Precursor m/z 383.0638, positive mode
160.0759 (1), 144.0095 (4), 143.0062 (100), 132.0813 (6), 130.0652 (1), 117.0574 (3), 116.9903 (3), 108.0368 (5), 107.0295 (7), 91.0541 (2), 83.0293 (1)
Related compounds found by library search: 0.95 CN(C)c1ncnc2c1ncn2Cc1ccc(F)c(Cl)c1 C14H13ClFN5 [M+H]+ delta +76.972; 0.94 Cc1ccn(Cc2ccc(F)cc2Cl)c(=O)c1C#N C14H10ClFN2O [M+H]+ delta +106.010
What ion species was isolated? [M+H]+
Anyone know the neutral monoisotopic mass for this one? 382.0554
Molecular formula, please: C17H16ClFN2O3S
Substructure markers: 91.0541 = benzyl/tropylium
Q: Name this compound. 1-(5-chloro-2-fluorophenyl)-N-[2-(2-oxo-2,3-dihydro-1H-indol-1-yl)ethyl]methanesulfonamide
2D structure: O=C1Cc2ccccc2N1CCNS(=O)(=O)Cc1cc(Cl)ccc1F
MS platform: Bruker timsTOF Pro 2
Collision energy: 60 eV
CCS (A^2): 182.6
